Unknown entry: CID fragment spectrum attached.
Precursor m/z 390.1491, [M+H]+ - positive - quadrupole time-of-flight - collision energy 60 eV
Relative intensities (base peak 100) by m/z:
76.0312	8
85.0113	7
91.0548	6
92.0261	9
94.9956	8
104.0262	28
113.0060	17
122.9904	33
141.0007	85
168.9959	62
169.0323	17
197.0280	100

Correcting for [M+H]+, the parent compound comes out at 390.1491 - 1.0073 = 389.1418 Da.
Formula: C19H23N3O4S, +2.3 ppm, RDBE 10 (one of 110 candidates at 10 ppm).
Product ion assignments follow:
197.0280 C9H9O3S+, loss of C10H15N3O
169.0323 C8H9O2S+, loss of C11H15N3O2
168.9959 C7H5O3S+, loss of C12H19N3O
141.0007 C6H5O2S+, loss of C13H19N3O2
122.9904 C6H3OS+, loss of C13H21N3O3
113.0060 C5H5OS+, loss of C14H19N3O3
76.0312 C6H4+, loss of C13H20N3O4S
Fragment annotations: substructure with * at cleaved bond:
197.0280 *C(=O)c1cccc(S(=O)(=O)CC)c1
169.0323 *c1cccc(S(=O)(=O)CC)c1
168.9959 *C(=O)c1cccc(S(*)(=O)=O)c1
141.0007 *c1cccc(S(*)(=O)=O)c1
Correct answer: CCS(=O)(=O)c1cccc(C(=O)N2CCCC(c3noc(C4CC4)n3)C2)c1 with formula C19H23N3O4S
